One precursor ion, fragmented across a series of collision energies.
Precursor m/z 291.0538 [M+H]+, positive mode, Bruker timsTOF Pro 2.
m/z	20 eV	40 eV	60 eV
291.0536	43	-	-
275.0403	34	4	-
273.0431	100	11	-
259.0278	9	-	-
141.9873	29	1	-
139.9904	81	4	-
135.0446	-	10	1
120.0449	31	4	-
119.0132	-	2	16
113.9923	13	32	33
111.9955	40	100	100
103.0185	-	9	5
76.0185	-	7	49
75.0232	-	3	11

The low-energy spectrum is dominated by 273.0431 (C14H10ClN2O2+), the high-energy spectrum by 111.9955 (C5H3ClN+).
Q: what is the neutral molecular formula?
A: C14H11ClN2O3
Q: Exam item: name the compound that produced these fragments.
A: methyl 4-(4-chloropyridine-2-amido)benzoate
Q: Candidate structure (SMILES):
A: c1cc(C(=O)OC)ccc1NC(=O)c1cc(Cl)ccn1
